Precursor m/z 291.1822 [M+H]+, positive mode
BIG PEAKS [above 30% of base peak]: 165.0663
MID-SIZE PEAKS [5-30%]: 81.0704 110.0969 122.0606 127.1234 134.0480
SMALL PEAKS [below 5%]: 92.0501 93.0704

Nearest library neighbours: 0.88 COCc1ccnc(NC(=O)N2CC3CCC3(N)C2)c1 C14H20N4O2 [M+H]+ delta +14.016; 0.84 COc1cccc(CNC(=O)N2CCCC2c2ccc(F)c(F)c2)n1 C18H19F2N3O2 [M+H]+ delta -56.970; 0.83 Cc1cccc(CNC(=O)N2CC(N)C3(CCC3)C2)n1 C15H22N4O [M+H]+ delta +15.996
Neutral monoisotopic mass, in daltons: 290.1743
Formula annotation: C15H22N4O2
Assign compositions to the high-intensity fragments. 165.0663 C8H9N2O2+, 134.0480 C7H6N2O+, 127.1234 C7H15N2+, 122.0606 C7H8NO+, 110.0969 C7H12N+
Groups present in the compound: methoxy; primary amine; urea; pyridine; pyrrolidine
Can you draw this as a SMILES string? COCc1ccnc(NC(=O)N2CC(N)C3(CCC3)C2)c1
Instrument: Bruker timsTOF Pro 2
Collision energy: 40 eV
Collision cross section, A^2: 174.4
